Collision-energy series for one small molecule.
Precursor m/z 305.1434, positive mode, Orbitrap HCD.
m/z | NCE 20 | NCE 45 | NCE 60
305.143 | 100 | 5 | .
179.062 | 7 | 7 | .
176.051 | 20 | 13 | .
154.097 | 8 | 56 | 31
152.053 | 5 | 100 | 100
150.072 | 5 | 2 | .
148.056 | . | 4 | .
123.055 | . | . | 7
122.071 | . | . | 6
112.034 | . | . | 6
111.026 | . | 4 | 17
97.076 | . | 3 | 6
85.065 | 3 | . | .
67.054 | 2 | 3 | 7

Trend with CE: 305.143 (C15H21N4OS+) dominant early, 152.053 (C8H10NS+) dominant late.
adduct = [M+H]+
formula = C15H20N4OS
smiles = COc1nc(C)cc(N(C)Cc2nc3c(s2)CCCC3)n1
